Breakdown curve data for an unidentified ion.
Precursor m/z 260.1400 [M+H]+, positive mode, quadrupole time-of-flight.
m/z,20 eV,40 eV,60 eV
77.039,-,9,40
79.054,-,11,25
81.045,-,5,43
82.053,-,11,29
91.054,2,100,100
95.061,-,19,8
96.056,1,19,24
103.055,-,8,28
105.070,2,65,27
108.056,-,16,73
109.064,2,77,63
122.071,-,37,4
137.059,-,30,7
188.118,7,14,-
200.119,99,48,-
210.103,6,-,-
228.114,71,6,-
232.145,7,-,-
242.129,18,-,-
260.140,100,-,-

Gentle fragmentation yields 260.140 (C14H18N3O2+) as the main ion, while stronger fragmentation makes 91.054 (C7H7+) the main ion.
{"fragments": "242.129 C14H16N3O+; 228.114 C13H14N3O+; 200.119 C12H14N3+; 188.118 C11H14N3+; 122.071 C6H8N3+; 108.056 C5H6N3+; 105.070 C8H9+; 103.055 C8H7+", "formula": "C14H17N3O2", "smiles": "COCC(=O)Nc1cc(CCc2ccccc2)n[nH]1"}
